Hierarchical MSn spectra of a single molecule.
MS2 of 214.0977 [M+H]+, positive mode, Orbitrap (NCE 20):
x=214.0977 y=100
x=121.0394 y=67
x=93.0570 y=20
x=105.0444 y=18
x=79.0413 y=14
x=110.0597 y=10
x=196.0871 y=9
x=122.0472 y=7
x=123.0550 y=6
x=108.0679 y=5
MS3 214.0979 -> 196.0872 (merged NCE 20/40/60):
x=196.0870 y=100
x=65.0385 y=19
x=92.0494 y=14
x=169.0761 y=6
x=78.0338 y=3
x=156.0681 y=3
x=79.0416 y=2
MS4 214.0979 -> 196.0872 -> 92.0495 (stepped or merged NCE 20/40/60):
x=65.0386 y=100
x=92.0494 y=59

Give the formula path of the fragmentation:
C12H12N3O+ -(H2O)-> C12H10N3+ -(C6H4N2)-> C6H6N+
Formula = C12H11N3O
Class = Pyridinecarboxylic acids and derivatives
Smiles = O=C(NNc1ccccc1)c1ccncc1
